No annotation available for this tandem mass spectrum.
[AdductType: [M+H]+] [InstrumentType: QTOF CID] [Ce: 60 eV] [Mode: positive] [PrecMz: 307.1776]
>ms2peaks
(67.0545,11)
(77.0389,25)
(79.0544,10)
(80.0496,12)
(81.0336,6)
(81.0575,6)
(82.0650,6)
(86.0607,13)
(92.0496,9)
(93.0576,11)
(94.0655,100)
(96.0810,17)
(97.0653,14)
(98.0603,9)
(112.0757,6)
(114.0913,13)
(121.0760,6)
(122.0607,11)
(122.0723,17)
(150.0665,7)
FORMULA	C15H22N4O3
SMILES	O=C(C1CCCc2[nH]nnc21)N1CCOCC1C1CCCO1
NAME	4-[3-(oxolan-2-yl)morpholine-4-carbonyl]-4,5,6,7-tetrahydro-1H-1,2,3-benzotriazole
